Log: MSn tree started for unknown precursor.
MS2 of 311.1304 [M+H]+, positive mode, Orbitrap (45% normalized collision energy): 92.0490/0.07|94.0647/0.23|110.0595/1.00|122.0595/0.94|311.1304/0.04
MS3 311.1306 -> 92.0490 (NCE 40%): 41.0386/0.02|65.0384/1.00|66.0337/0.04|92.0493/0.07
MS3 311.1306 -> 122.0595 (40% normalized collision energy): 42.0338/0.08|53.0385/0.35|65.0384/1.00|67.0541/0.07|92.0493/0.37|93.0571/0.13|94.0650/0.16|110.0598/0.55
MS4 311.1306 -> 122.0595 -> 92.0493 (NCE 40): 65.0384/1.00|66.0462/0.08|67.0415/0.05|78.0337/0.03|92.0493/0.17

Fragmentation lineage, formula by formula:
C17H16FN4O+ -(C11H10FN3O)-> C6H6N+
C17H16FN4O+ -(C10H8FN3)-> C7H8NO+ -(CH2O)-> C6H6N+
Q: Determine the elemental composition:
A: C17H15FN4O
Q: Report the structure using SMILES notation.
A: COc1ncccc1CNc1ncnc(-c2ccccc2)c1F
Q: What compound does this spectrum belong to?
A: 5-Fluoro-N-[(2-methoxypyridin-3-yl)methyl]-6-phenylpyrimidin-4-amine
